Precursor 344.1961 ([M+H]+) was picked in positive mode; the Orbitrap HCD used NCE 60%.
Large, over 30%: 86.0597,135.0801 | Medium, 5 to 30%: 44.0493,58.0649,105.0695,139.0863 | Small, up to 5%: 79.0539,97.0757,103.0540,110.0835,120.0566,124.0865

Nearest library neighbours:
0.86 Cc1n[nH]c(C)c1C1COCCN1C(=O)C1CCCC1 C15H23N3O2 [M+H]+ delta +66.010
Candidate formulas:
C19H25N3O3 (-2.2 ppm), C12H25N9OS (-4.2 ppm), C12H30N3O6P (+4.7 ppm); 20 CHNOPSFCl formulas within 5 ppm
Based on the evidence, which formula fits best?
C19H25N3O3
Double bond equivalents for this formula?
9
SMILES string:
COc1cc(CC(=O)N2CCOCC2c2c(C)n[nH]c2C)ccc1C
Which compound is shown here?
1-[3-(3,5-dimethyl-1H-pyrazol-4-yl)morpholin-4-yl]-2-(3-methoxy-4-methylphenyl)ethan-1-one
